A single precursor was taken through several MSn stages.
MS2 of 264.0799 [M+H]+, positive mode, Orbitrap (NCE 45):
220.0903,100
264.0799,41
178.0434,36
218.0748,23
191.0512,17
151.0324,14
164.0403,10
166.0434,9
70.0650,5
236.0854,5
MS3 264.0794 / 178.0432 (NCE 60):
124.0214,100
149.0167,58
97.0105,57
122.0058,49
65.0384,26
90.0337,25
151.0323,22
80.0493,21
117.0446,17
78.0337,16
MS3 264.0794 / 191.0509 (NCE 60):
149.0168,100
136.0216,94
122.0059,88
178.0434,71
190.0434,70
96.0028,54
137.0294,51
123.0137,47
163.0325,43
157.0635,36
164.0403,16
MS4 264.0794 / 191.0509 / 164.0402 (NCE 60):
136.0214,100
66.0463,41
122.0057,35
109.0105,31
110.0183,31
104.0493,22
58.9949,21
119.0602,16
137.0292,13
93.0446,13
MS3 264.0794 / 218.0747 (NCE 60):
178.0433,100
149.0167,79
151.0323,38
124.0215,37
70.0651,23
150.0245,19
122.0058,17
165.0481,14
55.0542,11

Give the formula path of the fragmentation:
C12H14N3O2S+, minus C4H6O2 gives C8H8N3S+
C12H14N3O2S+, minus C3H5O2 gives C9H9N3S+, minus CHN gives C8H8N2S+
C12H14N3O2S+, minus CH2O2 gives C11H12N3S+
FORMULA: C12H13N3O2S
SMILES: Cc1cc2c(N3CCCC3C(=O)O)ncnc2s1
